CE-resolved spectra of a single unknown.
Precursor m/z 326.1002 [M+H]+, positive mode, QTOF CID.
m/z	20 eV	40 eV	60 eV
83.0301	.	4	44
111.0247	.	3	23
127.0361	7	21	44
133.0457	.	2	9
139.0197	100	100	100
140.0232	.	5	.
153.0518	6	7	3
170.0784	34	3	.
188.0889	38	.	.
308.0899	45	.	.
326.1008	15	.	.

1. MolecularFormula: C16H14F3NO3
2. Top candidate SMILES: O=C(NCC(O)Cc1ccc(F)cc1F)c1ccc(O)cc1F
